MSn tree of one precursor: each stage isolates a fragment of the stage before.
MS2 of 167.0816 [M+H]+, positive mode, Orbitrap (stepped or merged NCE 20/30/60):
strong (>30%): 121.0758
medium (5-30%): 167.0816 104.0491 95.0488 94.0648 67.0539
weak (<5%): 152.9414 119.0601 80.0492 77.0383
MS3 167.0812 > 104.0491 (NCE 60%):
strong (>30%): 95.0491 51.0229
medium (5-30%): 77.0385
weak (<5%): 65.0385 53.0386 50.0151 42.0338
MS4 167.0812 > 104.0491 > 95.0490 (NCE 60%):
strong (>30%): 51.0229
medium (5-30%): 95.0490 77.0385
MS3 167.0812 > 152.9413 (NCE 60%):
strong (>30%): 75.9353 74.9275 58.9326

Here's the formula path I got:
C8H11N2O2+ -(CH5NO2)-> C7H6N+
Q: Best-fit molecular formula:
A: C8H10N2O2
Q: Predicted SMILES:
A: O=C(O)C1CCCc2[nH]cnc21
